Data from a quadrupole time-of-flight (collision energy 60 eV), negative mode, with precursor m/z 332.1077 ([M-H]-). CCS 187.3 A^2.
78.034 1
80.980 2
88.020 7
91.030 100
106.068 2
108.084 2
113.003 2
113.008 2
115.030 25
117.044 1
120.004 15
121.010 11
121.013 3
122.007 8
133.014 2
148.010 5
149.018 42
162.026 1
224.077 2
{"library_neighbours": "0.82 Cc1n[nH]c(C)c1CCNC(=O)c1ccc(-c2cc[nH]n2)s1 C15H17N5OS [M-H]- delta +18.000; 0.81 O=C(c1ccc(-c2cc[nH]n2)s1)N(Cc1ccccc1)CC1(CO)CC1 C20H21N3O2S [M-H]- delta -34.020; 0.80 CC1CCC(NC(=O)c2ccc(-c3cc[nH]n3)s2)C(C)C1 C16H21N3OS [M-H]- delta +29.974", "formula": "C16H19N3O3S", "precursor_ion": "C16H18N3O3S-", "fragments": "149.018 C7H5N2S-, 148.010 C7H4N2S-", "smiles": "C1CCCCC1C(NC(=O)c1ccc(-c2cc[nH]n2)s1)C(=O)O"}
